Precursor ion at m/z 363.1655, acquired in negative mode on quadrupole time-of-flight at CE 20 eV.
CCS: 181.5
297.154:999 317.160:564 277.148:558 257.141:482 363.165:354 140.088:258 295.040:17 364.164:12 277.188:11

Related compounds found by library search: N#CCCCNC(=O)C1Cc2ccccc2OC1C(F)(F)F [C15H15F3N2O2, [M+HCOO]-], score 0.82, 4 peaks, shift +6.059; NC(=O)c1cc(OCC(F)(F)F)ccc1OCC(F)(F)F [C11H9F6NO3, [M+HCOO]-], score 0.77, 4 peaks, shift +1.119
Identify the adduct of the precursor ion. [M+HCOO]-
Give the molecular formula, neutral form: C14H21F3N4O
Exercise: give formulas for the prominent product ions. 317.160 C14H20F3N4O-; 297.154 C14H19F2N4O-; 257.141 C14H17N4O-; 140.088 C8H11FN-
Hydrogen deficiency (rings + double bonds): 5
Structural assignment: O=C(NCCn1cccn1)NC1CCCCC1CC(F)(F)F
What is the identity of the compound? 3-[2-(1H-pyrazol-1-yl)ethyl]-1-[(1S,2S)-2-(2,2,2-trifluoroethyl)cyclohexyl]urea
